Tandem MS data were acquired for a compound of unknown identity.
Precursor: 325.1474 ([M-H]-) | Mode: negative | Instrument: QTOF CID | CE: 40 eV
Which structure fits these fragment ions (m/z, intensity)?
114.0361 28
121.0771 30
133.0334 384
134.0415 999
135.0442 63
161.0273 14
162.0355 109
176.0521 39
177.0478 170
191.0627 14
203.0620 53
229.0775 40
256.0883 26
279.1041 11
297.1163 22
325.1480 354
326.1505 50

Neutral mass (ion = [M-H]-): 325.1474 + 1.0073 = 326.1547 Da.
Mass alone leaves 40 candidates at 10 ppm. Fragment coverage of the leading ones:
C18H19FN4O +1.2 ppm, 94%
C15H20F2N4O2 -2.3 ppm, 85%
C16H24FN2O2P -3.9 ppm, 82%
C15H23FN4OS -9.1 ppm, 85%
C18H19FN4O accounts for the largest share of fragment intensity and is selected (+1.2 ppm, RDBE 11).
Sub-formulas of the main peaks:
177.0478 C9H6FN2O-, loss of C9H12N2
176.0521 C10H7FNO-, loss of C8H11N3
162.0355 C9H5FNO-, loss of C9H13N3
134.0415 C8H5FN-, loss of C10H13N3O
133.0334 C8H4FN-, loss of C10H14N3O
Identified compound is 2-[2-(1,3-dimethyl-1H-pyrazol-4-yl)pyrrolidine-1-carbonyl]-5-fluoro-1H-indole; C18H19FN4O; Cc1nn(C)cc1C1CCCN1C(=O)c1cc2cc(F)ccc2[nH]1
Caveat: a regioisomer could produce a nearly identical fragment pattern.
